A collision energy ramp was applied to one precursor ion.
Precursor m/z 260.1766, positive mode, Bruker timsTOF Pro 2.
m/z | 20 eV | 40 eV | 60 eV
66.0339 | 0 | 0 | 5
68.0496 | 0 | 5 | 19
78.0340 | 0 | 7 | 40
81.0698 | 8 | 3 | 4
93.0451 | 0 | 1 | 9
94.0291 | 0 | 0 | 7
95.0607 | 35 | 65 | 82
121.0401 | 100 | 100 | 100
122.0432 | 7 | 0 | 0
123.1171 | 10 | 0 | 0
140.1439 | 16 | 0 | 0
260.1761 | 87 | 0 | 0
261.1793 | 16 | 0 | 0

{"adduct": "[M+H]+", "fragments": "140.1439 C9H18N+; 121.0401 C6H5N2O+; 95.0607 C5H7N2+; 78.0340 C5H4N+; 68.0496 C4H6N+", "formula": "C15H21N3O", "smiles": "O=C(Nc1cccnc1)NC1CCCC(C2CC2)C1"}
